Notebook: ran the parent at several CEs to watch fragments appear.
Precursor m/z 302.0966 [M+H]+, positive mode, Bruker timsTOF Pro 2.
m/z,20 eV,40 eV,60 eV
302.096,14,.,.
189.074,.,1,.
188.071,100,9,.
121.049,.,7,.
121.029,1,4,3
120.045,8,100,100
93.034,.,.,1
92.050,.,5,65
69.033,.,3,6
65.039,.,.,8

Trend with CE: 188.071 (C11H10NO2+) dominant early, 120.045 (C7H6NO+) dominant late.
Question: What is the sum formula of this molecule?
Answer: C15H15N3O2S
Question: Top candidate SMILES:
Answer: Cc1cnc(NC(=O)c2ccc(NC(=O)C3CC3)cc2)s1
